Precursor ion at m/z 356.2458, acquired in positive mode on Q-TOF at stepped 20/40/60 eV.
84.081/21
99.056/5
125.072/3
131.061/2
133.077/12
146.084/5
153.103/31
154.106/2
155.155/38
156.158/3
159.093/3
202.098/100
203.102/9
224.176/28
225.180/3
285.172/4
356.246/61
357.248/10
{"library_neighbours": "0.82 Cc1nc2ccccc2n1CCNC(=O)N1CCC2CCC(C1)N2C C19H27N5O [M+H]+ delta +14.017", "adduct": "[M+H]+", "formula": "C20H29N5O", "smiles": "Cc1nc2ccccc2n1CCNC(=O)N1CCCC1CN1CCCC1"}
